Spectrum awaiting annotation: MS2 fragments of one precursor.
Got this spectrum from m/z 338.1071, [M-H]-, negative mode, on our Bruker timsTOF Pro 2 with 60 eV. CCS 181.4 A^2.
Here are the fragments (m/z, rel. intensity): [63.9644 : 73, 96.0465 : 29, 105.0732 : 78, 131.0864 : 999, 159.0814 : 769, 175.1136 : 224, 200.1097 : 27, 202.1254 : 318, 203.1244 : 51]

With [M-H]- as the ion type, we get M = 338.1071 + 1.0073 = 339.1144.
Entry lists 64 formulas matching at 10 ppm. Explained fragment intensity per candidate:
C16H21NO5S +1.0 ppm, 98%
C10H22N5O4PS +4.0 ppm, 100%
C9H18FN7O4S +5.5 ppm, 100%
C14H18FN5O2S -6.3 ppm, 100%
NOTE: C16H21NO5S and C10H22N5O4PS tie on coverage -> reporting C16H21NO5S (+1.0 ppm, RDBE 7)
Subformula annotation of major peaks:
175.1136 C12H15O-, loss of C4H5NO4S
159.0814 C11H11O-, loss of C5H9NO4S
131.0864 C10H11-, loss of C6H9NO5S
63.9644 O2S-, loss of C16H20NO3
Substructure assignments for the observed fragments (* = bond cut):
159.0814 *C(=O)CCc1cc(C)cc(C)c1
131.0864 *CCc1cc(C)cc(C)c1
The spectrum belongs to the C16H21NO5S compound Cc1cc(C)cc(CCC(=O)N2CCS(=O)(=O)CC2C(=O)O)c1.
Be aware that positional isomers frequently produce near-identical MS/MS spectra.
